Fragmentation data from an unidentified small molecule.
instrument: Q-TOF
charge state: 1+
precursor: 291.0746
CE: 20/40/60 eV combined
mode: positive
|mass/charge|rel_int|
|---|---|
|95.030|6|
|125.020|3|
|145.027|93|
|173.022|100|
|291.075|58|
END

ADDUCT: [M+H]+
NEUTRAL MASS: 290.0667
PRECURSOR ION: C15H10F3N2O+
FRAGMENTS: 173.022 C8H4F3O+; 145.027 C7H4F3+; 125.020 C7H3F2+
FORMULA: C15H9F3N2O
RDBE: 11
GROUPS: amide, nitrile, benzene ring, trifluoromethyl
SMILES: N#Cc1cccc(NC(=O)c2ccc(C(F)(F)F)cc2)c1
